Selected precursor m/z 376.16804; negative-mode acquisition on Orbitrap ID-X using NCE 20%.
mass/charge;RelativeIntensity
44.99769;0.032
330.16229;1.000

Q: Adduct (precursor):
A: [M+HCOO]-
Q: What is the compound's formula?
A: C18H22FN3O2
Q: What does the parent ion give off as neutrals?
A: CH2O2 (formic acid from the adduct) to 330.16229
Q: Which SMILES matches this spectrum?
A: COc1ccc2c(NC3CCOC4(CCCC4)C3)ncnc2c1F
Q: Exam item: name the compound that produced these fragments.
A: 8-fluoro-7-methoxy-N-{6-oxaspiro[4.5]decan-9-yl}quinazolin-4-amine
